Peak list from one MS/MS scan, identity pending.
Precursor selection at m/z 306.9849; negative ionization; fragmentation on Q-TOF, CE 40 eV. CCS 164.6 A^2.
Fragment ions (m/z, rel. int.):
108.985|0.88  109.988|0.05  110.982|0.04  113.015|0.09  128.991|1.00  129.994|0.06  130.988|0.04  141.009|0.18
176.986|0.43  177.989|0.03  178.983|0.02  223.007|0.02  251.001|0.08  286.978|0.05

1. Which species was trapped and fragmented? [M-H]-
2. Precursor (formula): C14H6Cl2FN2O-
3. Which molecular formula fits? C14H7Cl2FN2O
4. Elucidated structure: N#Cc1ccc(NC(=O)c2ccc(Cl)cc2F)cc1Cl
